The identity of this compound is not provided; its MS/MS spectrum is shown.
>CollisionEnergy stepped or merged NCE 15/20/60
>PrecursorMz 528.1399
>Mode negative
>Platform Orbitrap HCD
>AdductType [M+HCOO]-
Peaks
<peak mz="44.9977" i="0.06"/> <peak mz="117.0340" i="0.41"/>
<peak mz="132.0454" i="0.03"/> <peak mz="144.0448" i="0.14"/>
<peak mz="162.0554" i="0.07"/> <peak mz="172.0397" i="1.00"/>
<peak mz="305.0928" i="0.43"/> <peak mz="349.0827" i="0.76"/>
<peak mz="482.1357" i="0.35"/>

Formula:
C27H21N3O6
Suggested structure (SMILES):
O=C(Cn1c(=O)n(Cc2ccc3c(c2)OCO3)c(=O)c2oc3ccccc3c21)NCc1ccccc1
